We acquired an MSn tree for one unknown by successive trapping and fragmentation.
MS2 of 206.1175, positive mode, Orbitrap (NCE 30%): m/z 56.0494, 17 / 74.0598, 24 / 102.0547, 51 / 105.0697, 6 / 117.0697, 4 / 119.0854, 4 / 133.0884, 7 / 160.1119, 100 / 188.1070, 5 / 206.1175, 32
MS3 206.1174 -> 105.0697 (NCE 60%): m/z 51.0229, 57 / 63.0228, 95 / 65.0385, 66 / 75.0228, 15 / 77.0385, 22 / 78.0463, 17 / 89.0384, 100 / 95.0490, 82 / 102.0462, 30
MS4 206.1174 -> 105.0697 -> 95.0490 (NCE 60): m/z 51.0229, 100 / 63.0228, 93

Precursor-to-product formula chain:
C12H16NO2+ -(C4H7NO2)-> C8H9+
How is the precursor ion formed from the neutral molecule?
[M+H]+
Elemental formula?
C12H15NO2
Which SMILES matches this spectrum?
N1(C(C)C(=O)O)CCc2ccccc2C1
